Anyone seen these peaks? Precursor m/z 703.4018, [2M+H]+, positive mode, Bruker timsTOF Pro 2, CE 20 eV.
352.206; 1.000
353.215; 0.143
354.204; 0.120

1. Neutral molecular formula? C20H30ClNO2
